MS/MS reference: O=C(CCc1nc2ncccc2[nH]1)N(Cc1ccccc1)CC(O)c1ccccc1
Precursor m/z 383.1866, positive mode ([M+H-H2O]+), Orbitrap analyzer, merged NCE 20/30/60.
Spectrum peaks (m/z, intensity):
305.1859|100% 152.1433|17% 174.0662|14%(C9H8N3O+) 91.0541|9%(C7H7+) 95.0854|8%(C7H11+) 210.1278|7%(C15H16N+) 81.0698|7%(C6H9+) 67.0541|7% 146.0712|5%(C8H8N3+) 70.0650|4% 132.0556|4%(C7H6N3+) 136.0392|2% 93.0698|2%(C7H9+)
